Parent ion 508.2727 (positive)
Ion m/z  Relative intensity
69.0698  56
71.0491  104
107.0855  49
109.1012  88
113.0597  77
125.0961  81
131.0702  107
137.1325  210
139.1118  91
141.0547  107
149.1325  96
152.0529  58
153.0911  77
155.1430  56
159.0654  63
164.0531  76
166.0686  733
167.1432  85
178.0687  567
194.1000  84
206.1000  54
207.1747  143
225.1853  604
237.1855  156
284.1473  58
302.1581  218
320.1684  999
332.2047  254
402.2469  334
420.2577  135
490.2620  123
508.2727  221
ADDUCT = [M+H]+
FORMULA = C27H41NO6S
NEUTRAL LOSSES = H2O (water) to 490.2620
CLASS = Phenylpropanoids and polyketides > Macrolides and analogues > Epothilones and analogues
NAME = Epothilone B
SMILES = CC(=Cc1csc(C)n1)C1CC2OC2(C)CCCC(C)C(O)C(C)C(=O)C(C)(C)C(O)CC(=O)O1
INSTRUMENT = Orbitrap ID-X
COLLISION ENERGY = 20% (normalized)
